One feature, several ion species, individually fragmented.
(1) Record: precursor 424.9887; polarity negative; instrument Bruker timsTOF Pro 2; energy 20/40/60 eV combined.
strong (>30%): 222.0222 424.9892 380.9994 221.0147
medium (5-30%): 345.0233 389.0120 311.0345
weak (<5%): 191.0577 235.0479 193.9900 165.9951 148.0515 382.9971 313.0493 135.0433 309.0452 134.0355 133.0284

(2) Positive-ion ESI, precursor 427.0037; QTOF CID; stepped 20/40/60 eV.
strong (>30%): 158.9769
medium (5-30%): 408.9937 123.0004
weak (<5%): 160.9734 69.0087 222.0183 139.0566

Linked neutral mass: 425.9960 from 424.9887 as [M-H]-; 425.9964 from 427.0037 as [M+H]+
- What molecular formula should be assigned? C16H12Cl2N4O4S
- Can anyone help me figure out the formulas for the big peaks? from the [M+H]+ precursor, 408.9937 C16H11Cl2N4O3S+, 158.9769 C7H5Cl2+
- SMILES: c1(O)nc2nc(SCc3c(Cl)cccc3Cl)[nH]c(=O)c2nc1CCC(=O)O
